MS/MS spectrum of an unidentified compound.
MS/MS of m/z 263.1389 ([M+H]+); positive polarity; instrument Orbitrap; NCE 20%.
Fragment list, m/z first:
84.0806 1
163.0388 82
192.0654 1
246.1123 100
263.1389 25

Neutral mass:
262.1317
Major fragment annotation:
246.1123 C14H16NO3+, 163.0388 C9H7O3+
Peak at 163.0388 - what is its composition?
C9H7O3+
Mass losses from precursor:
H3N (ammonia) to 246.1123
Molecular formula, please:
C14H18N2O3
Total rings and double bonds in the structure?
7
Molecular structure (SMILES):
COC(=O)c1ccc(C(=O)N2CCC(N)CC2)cc1
